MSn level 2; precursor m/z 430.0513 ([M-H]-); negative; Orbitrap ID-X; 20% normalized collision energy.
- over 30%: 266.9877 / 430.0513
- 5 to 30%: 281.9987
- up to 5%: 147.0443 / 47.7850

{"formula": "C21H18ClNO5S", "fragments": "281.9987 C12H9ClNO3S-, 266.9877 C12H8ClO3S-", "rdbe": "13", "smiles": "O=C(O)C(Cc1ccccc1)NS(=O)(=O)c1ccc(Oc2ccccc2Cl)cc1"}
